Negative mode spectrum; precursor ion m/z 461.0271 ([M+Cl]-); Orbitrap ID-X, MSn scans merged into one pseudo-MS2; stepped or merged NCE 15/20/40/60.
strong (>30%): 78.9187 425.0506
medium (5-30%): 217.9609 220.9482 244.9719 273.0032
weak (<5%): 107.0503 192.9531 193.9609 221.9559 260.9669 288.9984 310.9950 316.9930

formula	C21H19BrN2O3
precursor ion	C21H19BrClN2O3-
smiles	O=C(c1c[nH]c2ccc(Br)cc12)C1CCCN1C(=O)OCc1ccccc1
